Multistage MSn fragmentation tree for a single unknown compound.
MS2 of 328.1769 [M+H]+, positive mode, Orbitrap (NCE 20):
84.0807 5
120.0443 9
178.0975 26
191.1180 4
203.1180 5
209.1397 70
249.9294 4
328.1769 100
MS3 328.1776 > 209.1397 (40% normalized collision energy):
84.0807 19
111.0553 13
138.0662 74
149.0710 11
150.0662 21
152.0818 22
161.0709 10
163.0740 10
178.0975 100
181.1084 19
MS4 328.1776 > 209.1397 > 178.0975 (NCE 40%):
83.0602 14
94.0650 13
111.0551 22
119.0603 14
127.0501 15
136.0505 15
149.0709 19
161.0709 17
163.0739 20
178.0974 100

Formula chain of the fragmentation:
C17H22N5O2+ -(C7H5NO)-> C10H17N4O+ -(CH5N)-> C9H12N3O+
Top-ranked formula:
C17H21N5O2
Structure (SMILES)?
COc1nccnc1N1CCC(N(C)C(=O)Cc2cccnc2)C1
